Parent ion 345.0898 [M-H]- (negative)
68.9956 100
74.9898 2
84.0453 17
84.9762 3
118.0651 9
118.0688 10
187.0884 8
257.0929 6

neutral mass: 346.0963
formula: C15H17F3N2O2S
name: 3-acetyl-N-(1,1,1-trifluoro-2-phenylpropan-2-yl)-1,3-thiazolidine-4-carboxamide
smiles: c1cccc(C(C)(NC(=O)C2CSCN2C(C)=O)C(F)(F)F)c1
instrument: Bruker timsTOF Pro 2
collision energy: 60 eV
ccs: 170.5
